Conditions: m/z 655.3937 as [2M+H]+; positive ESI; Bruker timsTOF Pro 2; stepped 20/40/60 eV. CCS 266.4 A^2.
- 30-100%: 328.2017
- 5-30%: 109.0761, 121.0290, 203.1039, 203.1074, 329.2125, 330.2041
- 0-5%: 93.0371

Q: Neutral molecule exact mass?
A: 327.1947
Q: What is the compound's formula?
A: C19H25N3O2
Q: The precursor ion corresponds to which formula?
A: C38H51N6O4+
Q: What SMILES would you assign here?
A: CC(NC(=O)c1ccc(OC2CCCCC2)cc1)c1nccn1C
